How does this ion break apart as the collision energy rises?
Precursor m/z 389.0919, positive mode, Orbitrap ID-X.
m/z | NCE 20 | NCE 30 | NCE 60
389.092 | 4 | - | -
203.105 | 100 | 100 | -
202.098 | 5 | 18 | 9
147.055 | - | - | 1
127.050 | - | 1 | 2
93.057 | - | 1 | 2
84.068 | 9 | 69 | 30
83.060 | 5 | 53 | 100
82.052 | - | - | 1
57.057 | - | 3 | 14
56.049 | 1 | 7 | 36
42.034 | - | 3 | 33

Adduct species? [M+H]+. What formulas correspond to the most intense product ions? 202.098 C11H12N3O+, 84.068 C4H8N2+, 83.060 C4H7N2+. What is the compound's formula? C17H16N4O5S. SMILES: Cc1c(NS(=O)(=O)c2ccccc2[N+](=O)[O-])c(=O)n(-c2ccccc2)n1C.
